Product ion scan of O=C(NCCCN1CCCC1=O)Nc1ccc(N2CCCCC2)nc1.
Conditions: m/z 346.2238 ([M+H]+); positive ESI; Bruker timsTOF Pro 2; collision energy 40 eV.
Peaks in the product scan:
DOMINANT: 126.092, 178.134, 204.114
INTERMEDIATE: 98.060, 148.051, 169.097, 176.118, 202.098
